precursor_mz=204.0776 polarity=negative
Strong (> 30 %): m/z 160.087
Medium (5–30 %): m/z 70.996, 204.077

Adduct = [M-H]-
Candidate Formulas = C10H11N3O2 (-1.2 ppm), C5H12ClN7 (+3.0 ppm)
Formula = C10H11N3O2
Rdbe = 7
Instrument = Orbitrap ID-X
Collision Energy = NCE 20
